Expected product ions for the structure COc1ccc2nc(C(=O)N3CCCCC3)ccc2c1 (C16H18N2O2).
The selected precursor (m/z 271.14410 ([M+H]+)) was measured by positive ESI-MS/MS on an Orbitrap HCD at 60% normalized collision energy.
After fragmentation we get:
strong (>30%): 158.06012 176.07082
medium (5-30%): 143.03670 103.05418
